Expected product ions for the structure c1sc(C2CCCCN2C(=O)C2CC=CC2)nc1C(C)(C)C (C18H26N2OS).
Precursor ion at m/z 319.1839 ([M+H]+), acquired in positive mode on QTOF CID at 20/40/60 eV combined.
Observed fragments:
67.0544 / 10 [C5H7+];
70.0651 / 11 [C4H8N+];
84.0808 / 40 [C5H10N+];
127.0452 / 3 [C6H9NS+];
142.0690 / 22 [C7H12NS+];
156.0842 / 5 [C8H14NS+];
192.0844 / 4 [C11H14NS+];
193.0916 / 3 [C11H15NS+];
208.1159 / 11 [C12H18NS+];
225.1425 / 9 [C12H21N2S+];
319.1846 / 100 [C18H27N2OS+]
